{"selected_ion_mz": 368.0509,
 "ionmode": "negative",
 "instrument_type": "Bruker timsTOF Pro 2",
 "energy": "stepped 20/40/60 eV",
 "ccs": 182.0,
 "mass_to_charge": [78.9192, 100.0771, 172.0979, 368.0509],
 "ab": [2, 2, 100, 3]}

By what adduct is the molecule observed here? [M-H]-. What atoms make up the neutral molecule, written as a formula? C16H20BrNO4. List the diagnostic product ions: 78.9192 = bromide. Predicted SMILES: O=C(O)CCN(C(=O)Cc1ccccc1Br)C1CCOCC1.
